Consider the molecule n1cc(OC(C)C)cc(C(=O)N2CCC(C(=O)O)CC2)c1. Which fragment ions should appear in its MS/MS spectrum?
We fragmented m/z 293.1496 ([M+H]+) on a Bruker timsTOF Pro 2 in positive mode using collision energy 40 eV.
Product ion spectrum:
- 30-100%: 124.040 [C6H6NO2+]
- 5-30%: 82.066 [C5H8N+],96.045 [C5H6NO+],122.024 [C6H4NO2+],128.071 [C6H10NO2+],251.103 [C12H15N2O4+]
- 0-5%: 94.029 [C5H4NO+]
Ion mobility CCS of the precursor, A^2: 175.1
